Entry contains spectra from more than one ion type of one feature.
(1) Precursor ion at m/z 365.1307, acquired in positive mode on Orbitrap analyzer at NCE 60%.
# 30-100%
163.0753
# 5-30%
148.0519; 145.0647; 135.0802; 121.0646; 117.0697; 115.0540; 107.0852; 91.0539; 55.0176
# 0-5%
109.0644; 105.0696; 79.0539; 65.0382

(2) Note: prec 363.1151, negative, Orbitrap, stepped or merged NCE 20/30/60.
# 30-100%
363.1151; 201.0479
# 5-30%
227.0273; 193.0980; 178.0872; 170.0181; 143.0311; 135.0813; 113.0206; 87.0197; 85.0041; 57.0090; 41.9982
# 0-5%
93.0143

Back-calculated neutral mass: 364.1234 from 365.1307 as [M+H]+, 364.1224 from 363.1151 as [M-H]-.
Question: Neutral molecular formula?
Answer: C18H18F2N2O4
Question: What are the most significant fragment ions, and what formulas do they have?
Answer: from the [M-H]- precursor, 201.0479 C8H7F2N2O2-; 193.0980 C10H13N2O2-; 135.0813 C9H11O-; 113.0206 C6H3F2-; 41.9982 CNO-
Question: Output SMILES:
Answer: CCc1c(C(=O)NNC(=O)C(O)c2cc(F)cc(F)c2)ccc(O)c1C
